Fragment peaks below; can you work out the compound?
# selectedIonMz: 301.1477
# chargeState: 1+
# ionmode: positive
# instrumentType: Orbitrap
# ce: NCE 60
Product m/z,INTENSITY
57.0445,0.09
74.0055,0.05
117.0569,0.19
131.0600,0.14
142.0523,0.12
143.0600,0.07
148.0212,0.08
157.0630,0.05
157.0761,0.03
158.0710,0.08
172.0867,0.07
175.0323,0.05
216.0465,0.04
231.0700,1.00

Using [M+H]+, the arithmetic 301.1477 - 1.0073 gives 300.1404 Da for M.
14 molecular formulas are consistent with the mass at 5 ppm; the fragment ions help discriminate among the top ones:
C15H22ClFN2O -0.2 ppm, 67%
C16H20N4S -1.5 ppm, 100%
C10H19F3N4O3 -1.7 ppm, 69%
Going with C16H20N4S here - most fragments fit it, -1.5 ppm off, RDBE 9.
Taking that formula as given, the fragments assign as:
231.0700 C11H11N4S+, loss of C5H10
216.0465 C10H8N4S+, loss of C6H13
117.0569 C8H7N+, loss of C8H14N3S
Possible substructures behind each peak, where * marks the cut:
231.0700 *Sc1nnc(-c2c[nH]c3ccccc23)n1C
216.0465 *Sc1nnc(-c2c[nH]c3ccccc23)n1*
117.0569 *c1c[nH]c2ccccc12
So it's CC(C)CCSc1nnc(-c2c[nH]c3ccccc23)n1C, which fits C16H20N4S.
